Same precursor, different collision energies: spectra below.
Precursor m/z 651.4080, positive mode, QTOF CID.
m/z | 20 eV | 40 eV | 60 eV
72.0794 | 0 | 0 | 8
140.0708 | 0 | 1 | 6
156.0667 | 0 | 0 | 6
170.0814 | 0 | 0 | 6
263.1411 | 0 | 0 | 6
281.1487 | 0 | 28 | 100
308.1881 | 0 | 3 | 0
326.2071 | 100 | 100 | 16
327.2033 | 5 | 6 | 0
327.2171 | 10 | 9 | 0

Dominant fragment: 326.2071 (C16H28N3O4+) at low energy, 281.1487 (C14H21N2O4+) at high energy.
- PRECURSOR_TYPE: [2M+H]+
- Fragment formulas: 326.2071 C16H28N3O4+; 281.1487 C14H21N2O4+
- Elemental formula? C16H27N3O4
- In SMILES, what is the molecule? CN(C)CCN(CC(=O)O)C(=O)C1CC(=O)N(C2CCCC2)C1
